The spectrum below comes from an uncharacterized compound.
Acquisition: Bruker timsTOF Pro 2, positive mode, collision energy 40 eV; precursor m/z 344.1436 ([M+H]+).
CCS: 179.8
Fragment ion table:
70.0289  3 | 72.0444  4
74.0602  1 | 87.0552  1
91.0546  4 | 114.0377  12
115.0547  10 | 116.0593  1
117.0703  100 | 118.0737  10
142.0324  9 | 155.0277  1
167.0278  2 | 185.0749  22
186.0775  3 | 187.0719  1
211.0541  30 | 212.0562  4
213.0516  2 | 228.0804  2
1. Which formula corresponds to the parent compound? C18H21N3O2S
2. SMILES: Cc1csc(C2CN(C(=O)NC3CCc4ccccc43)CCO2)n1
